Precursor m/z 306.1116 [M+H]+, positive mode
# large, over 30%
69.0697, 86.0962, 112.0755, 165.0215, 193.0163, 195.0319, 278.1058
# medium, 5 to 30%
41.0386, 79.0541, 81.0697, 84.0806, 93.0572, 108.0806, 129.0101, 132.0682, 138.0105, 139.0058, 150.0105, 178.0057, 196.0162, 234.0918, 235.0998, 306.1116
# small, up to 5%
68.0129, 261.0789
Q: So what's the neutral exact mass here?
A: 305.1043
Q: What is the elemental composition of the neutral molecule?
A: C14H16ClN5O
Q: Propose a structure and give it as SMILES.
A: Nc1c(C(=O)N2CCCCC2)nnn1-c1cccc(Cl)c1
Q: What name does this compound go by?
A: 1-(3-chlorophenyl)-4-(1-piperidinylcarbonyl)-1H-1,2,3-triazol-5-ylamine
Q: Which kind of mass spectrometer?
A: Orbitrap ID-X
Q: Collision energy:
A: NCE 15/20/60 merged
